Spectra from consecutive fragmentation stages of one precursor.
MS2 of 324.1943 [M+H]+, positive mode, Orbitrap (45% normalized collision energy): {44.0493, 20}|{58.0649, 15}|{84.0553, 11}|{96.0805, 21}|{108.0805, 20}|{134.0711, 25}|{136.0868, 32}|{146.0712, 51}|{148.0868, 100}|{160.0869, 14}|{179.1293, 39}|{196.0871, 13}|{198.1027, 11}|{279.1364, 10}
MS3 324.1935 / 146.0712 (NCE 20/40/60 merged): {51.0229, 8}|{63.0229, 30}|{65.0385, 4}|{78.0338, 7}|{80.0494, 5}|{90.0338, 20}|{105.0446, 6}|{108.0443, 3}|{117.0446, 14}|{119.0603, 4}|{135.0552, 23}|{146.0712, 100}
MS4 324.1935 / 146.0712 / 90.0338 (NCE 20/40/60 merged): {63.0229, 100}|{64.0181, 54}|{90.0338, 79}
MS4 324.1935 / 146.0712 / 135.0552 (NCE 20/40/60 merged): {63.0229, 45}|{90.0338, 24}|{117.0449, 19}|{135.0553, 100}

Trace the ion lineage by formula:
C17H22N7+, minus C9H14N4 gives C8H8N3+, minus C2H4N2 gives C6H4N+
- Formula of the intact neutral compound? C17H21N7
- SMILES: Cc1nc(C2CN(C)CC23CN(c2ccc(C#N)c(C)n2)C3)n[nH]1
